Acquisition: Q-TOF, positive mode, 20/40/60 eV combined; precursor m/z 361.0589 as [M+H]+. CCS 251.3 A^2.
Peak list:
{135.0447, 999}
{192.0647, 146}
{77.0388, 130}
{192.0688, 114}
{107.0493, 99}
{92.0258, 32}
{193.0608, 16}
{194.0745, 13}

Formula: C13H11F3N4O3S
Smiles: COc1ccc(C(=O)NCC(=O)Nc2nnc(C(F)(F)F)s2)cc1
